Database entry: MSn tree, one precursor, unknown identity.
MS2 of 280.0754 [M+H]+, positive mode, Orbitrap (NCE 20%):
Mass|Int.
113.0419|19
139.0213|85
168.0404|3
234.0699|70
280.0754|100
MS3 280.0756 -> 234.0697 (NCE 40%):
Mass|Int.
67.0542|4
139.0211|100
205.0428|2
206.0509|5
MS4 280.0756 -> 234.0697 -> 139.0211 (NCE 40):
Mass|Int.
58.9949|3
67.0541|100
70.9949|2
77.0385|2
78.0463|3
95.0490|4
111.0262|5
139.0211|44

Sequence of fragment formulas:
C12H14N3O3S+ -(CH2O2)-> C11H12N3OS+ -(C4H5N3)-> C7H7OS+
What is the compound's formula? C12H13N3O3S. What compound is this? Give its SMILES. Cc1cc(C(=O)Nc2cnn(CC(=O)O)c2)sc1C.
